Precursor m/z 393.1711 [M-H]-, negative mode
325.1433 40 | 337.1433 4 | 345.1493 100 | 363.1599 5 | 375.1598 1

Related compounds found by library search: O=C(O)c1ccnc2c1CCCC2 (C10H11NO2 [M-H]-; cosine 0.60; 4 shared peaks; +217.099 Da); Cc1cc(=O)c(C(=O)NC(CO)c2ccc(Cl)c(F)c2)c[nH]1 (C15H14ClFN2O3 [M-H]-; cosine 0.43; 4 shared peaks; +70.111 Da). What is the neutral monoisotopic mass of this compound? 394.1792. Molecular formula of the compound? C21H27FO6. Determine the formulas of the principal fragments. 363.1599 C20H24FO5-, 345.1493 C20H22FO4-, 337.1433 C21H21O4-, 325.1433 C20H21O4-. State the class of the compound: Hydroxysteroids. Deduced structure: CC12C=CC(=O)C=C1CCC1C3CC(O)C(O)(C(=O)CO)C3(C)CC(O)C12F. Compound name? triamcinolone. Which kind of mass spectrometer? Orbitrap ID-X. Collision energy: NCE 20.
